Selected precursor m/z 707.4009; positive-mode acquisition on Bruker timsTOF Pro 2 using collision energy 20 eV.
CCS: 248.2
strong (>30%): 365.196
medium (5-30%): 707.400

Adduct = [2M+Na]+
Neutral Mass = 342.2056
Formula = C19H26N4O2
